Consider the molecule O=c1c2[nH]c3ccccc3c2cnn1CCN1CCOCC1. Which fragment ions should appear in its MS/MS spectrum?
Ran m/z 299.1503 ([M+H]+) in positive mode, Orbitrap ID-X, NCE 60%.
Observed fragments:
- 212.082  100 C12H10N3O+
- 186.066  68 C10H8N3O+
- 185.071  7
- 169.076  7
- 169.040  27 C10H5N2O+
- 168.056  15 C10H6N3+
- 143.060  9
- 141.045  8
